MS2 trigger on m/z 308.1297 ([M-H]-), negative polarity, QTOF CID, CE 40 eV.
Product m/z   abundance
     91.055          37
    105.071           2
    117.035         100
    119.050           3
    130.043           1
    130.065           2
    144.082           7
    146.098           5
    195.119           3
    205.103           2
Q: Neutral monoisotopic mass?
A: 309.1365
Q: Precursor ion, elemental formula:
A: C19H18NO3-
Q: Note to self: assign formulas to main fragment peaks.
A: 146.098 C10H12N-, 144.082 C10H10N-, 117.035 C8H5O-, 91.055 C7H7-
Q: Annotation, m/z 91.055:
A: C7H7-
Q: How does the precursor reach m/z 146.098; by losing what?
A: C9H6O3
Q: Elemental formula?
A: C19H19NO3
Q: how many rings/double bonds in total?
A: 11
Q: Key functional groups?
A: carboxylic acid; amide; benzene ring
Q: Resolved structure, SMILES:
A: CC1Cc2ccccc2CN1C(=O)Cc1cccc(C(=O)O)c1
